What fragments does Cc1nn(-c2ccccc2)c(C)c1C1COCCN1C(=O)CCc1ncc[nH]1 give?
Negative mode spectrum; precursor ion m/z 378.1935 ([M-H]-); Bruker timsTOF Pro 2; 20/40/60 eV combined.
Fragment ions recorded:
INTENSE (> 30 %) at m/z 121.041,139.051,213.104,378.194.
MODERATE (5–30 %) at m/z 93.046,95.062,119.061,142.067,164.084,226.136.
FAINT (≤ 5 %) at m/z 157.053.
CCS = 189.7
